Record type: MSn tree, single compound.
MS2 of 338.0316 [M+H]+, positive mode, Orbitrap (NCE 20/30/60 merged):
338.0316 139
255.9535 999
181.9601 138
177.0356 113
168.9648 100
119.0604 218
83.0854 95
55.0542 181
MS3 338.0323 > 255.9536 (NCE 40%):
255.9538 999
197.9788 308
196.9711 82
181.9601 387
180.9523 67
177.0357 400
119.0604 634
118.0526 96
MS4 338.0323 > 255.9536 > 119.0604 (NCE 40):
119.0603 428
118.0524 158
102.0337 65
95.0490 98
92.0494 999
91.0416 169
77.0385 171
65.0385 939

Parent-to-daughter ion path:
C14H17BrN3S+ -(C6H10)-> C8H7BrN3S+
FORMULA	C14H16BrN3S
SMILES	S=c1[nH]nc(-c2ccccc2Br)n1C1CCCCC1
